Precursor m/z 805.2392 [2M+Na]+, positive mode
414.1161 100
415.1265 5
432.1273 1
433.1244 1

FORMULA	C20H22FNO4S
INSTRUMENT	Bruker timsTOF Pro 2
COLLISION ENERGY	60 eV
CCS	288.7
